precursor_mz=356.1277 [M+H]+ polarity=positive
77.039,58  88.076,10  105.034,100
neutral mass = 355.1202
formula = C15H21N3O5S
fragments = 105.034 C7H5O+, 88.076 C4H10NO+, 77.039 C6H5+
diagnostic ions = 105.034 = benzoyl, 77.039 = phenyl
rdbe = 7
smiles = O=C(CNC(=O)c1ccccc1)NCCS(=O)(=O)N1CCOCC1
name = N-[2-(morpholine-4-sulfonyl)ethyl]-2-(phenylformamido)acetamide
instrument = Bruker timsTOF Pro 2
collision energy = 60 eV
ccs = 185.9
